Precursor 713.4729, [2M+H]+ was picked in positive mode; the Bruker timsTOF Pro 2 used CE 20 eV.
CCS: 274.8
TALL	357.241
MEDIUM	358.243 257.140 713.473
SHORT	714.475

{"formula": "C19H28N6O", "smiles": "CN1CCN(C(=O)c2ccc(NCc3cn(C(C)(C)C)nn3)cc2)CC1"}
